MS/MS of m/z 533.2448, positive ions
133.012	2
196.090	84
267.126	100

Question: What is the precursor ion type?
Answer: [2M+H]+
Question: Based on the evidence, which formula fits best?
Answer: C14H19ClN2O
Question: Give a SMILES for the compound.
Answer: CC(N)C(=O)N1CCCC1Cc1ccccc1Cl
Question: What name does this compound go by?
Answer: (2S)-2-amino-1-{2-[(2-chlorophenyl)methyl]pyrrolidin-1-yl}propan-1-one
Question: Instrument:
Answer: Bruker timsTOF Pro 2
Question: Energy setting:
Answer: 40 eV
Question: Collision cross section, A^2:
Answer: 219.3
